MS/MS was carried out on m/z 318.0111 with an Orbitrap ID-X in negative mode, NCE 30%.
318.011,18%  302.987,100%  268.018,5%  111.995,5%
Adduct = [M-H]-
Neutral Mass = 319.0182
Formula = C14H10ClN3O2S
Fragments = 302.987 C13H6ClN3O2S-; 268.018 C13H6N3O2S-; 111.995 C5H3ClN-
Smiles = COc1ccc2nc(NC(=O)c3cccnc3Cl)sc2c1
